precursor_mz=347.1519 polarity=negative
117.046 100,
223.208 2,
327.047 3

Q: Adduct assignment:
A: [M-H]-
Q: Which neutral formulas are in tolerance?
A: C14H25ClF4N2O (+0.1 ppm), C13H26F2O8 (-1.1 ppm), C20H20N4O2 (+1.6 ppm), C17H24ClF3N2 (+3.3 ppm), C16H16N10 (+9.3 ppm); 63 CHNOPSFCl formulas within 10 ppm
Q: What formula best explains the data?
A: C20H20N4O2
Q: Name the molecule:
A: N-cyclopropyl-3-phenyl-2-({1H-pyrrolo[2,3-b]pyridin-3-yl}formamido)propanamide
Q: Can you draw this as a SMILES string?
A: O=C(NC(Cc1ccccc1)C(=O)NC1CC1)c1c[nH]c2ncccc12
Q: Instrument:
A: Bruker timsTOF Pro 2
Q: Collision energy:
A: 60 eV
Q: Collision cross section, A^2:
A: 196.2
